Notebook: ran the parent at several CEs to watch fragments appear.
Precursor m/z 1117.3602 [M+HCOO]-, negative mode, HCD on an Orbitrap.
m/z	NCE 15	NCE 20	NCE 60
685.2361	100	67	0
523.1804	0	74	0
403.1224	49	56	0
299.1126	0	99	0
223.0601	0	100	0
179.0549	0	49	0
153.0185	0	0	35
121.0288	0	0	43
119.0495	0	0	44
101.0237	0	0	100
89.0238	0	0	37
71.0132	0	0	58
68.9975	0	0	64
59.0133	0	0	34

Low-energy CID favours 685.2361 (C31H41O17-), whereas high-energy CID favours 101.0237 (C4H5O3-).
Annotate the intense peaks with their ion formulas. 685.2361 C31H41O17-; 523.1804 C25H31O12-; 403.1224 C17H23O11-; 299.1126 C14H19O7-; 179.0549 C6H11O6-; 153.0185 C7H5O4-; 101.0237 C4H5O3-; 89.0238 C3H5O3-. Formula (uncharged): C48H64O27. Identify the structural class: Saccharolipids. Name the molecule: GI-3. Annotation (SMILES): CC=C1C(OC2OC(CO)C(O)C(O)C2O)OC=C(C(=O)OC)C1CC(=O)Oc1ccc(CCOC2OC(COC(=O)CC3C(C(=O)OC)=COC(OC4OC(CO)C(O)C(O)C4O)C3=CC)C(O)C(O)C2O)cc1. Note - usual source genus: Ligustrum.
